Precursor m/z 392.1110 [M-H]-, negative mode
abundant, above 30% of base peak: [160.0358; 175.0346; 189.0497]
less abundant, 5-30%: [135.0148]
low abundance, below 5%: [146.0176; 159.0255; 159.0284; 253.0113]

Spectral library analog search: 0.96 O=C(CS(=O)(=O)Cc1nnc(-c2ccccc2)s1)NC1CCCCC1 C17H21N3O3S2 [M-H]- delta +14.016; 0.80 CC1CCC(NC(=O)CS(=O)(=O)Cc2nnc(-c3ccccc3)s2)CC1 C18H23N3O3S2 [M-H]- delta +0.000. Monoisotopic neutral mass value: 393.1181. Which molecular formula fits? C18H23N3O3S2. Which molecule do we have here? N-(2-methylcyclohexyl)-2-[(5-phenyl-1,3,4-thiadiazol-2-yl)methanesulfonyl]acetamide. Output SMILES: CC1CCCCC1NC(=O)CS(=O)(=O)Cc1nnc(-c2ccccc2)s1. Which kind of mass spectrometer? Bruker timsTOF Pro 2. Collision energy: 40 eV. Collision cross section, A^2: 192.0.
